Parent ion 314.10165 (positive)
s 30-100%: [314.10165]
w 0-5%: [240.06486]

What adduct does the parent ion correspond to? [M+H]+. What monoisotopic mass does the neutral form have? 313.0942. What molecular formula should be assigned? C12H16ClN5O3. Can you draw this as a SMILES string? OCC(O)Cn1cnc(Cl)c2nc(N3CCOCC3)nc1-2. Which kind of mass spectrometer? Orbitrap ID-X. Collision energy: NCE 20.
